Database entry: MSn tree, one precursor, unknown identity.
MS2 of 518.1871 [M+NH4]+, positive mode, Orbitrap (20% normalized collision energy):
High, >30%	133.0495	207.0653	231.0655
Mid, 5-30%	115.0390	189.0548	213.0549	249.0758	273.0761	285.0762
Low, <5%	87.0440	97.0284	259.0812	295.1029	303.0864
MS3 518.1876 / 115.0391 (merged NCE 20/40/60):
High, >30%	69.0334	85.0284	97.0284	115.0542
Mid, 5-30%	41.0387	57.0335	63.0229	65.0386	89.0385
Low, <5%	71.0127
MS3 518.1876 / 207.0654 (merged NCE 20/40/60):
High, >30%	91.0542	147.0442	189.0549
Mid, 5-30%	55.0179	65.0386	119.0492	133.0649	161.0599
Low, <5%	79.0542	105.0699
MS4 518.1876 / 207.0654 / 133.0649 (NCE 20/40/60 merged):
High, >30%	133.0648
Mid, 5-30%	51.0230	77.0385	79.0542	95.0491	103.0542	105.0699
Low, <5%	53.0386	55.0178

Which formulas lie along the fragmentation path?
C22H32NO13+, minus C17H25NO10 gives C5H7O3+
C22H32NO13+, minus C11H21NO9 gives C11H11O4+, minus C2H2O3 gives C9H9O+
Which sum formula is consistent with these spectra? C22H28O13
Q: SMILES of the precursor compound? O=C(O)CCc1cc2ccoc2cc1OC1OC(COC2OCC(O)(CO)C2O)C(O)C(O)C1O
